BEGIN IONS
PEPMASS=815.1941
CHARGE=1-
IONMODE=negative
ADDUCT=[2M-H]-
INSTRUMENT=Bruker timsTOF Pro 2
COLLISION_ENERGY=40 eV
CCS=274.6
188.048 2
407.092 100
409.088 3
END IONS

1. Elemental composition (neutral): C21H17ClN4O3
